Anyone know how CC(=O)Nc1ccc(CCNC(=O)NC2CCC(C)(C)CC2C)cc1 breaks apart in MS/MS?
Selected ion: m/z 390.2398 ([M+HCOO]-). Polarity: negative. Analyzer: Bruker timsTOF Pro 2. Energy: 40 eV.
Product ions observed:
344.235 93
203.083 54
177.103 100
160.077 95
148.077 6
147.067 4
135.093 3
118.066 4
CCS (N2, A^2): 194.7
